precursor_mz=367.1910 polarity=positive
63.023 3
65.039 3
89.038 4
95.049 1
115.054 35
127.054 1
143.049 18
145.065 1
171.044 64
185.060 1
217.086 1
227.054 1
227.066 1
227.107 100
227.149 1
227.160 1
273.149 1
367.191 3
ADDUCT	[M+H]+
FORMULA	C23H26O4
FRAGMENTS	227.107 C15H15O2+, 171.044 C11H7O2+, 143.049 C10H7O+, 115.054 C9H7+, 89.038 C7H5+
CLASS	Organoheterocyclic compounds > Benzopyrans > 1-benzopyrans
GROUPS	ketone; benzene ring
SMILES	CC1(C)CC(=O)C(C2C3=C(CC(C)(C)CC3=O)Oc3ccccc32)C(=O)C1
INSTRUMENT	Orbitrap ID-X, MSn scans merged into one pseudo-MS2
COLLISION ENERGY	stepped or merged NCE 20/30/40/60
